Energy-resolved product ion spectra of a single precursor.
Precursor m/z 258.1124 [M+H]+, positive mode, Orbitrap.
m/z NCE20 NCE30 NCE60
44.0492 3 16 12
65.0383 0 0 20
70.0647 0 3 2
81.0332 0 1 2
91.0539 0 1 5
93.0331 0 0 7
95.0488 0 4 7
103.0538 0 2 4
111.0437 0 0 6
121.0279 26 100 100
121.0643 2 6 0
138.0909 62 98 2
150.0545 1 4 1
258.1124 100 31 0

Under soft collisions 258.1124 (C15H16NO3+) leads; under hard collisions 121.0279 (C7H5O2+) leads.
Fragments	138.0909 C8H12NO+, 121.0279 C7H5O2+, 65.0383 C5H5+, 44.0492 C2H6N+
Formula	C15H15NO3
Smiles	O=C(c1ccccc1O)N1CCC(c2ccco2)C1
